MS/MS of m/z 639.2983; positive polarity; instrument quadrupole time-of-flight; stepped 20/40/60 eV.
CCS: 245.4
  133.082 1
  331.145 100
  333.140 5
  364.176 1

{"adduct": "[2M+Na]+", "formula": "C16H24N2O2S", "smiles": "CCC(CSC)NC(=O)NC1CCOC1c1ccccc1"}
